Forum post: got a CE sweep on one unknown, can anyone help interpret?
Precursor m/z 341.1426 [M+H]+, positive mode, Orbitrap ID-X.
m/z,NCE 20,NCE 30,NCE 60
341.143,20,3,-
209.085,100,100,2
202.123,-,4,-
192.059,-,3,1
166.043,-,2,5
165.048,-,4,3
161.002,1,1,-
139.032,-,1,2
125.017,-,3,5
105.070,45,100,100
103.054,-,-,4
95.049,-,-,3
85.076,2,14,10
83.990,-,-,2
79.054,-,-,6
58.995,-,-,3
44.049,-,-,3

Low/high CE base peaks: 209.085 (C9H13N4S+) / 105.070 (C8H9+).
FRAGMENTS	209.085 C9H13N4S+; 105.070 C8H9+; 85.076 C4H9N2+
FORMULA	C18H20N4OS
SMILES	Cc1ccc(CC(=O)N2CCN(c3snc(C)c3C#N)CC2)cc1
